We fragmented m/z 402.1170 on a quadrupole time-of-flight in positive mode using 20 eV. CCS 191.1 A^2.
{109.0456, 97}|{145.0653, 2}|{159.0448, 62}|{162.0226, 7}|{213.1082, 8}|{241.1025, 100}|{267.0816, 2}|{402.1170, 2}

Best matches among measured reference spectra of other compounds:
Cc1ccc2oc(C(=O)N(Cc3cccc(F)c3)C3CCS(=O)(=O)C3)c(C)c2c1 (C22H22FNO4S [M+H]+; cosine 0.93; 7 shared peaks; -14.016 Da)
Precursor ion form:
[M+H]+
Formulas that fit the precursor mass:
C21H20FNO4S (0.0 ppm), C22H13F2N5O (+2.3 ppm), C13H20Cl2F3N7 (-3.0 ppm), C21H15N5O4 (-6.7 ppm), C20H21ClN3O2P (+9.3 ppm); 163 CHNOPSFCl formulas within 10 ppm
Which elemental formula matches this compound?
C21H20FNO4S
State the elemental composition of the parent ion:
C21H21FNO4S+
Major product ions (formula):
109.0456 C7H6F+
Annotated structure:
Cc1c(C(=O)N(Cc2ccccc2F)C2CCS(=O)(=O)C2)oc2ccccc12
